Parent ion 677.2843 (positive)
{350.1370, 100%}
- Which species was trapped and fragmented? [2M+Na]+
- Top-ranked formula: C19H21NO4
- Major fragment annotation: 350.1370 C19H21NNaO4+
- Instrument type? Bruker timsTOF Pro 2
- Which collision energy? stepped 20/40/60 eV
- Collision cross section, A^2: 253.6
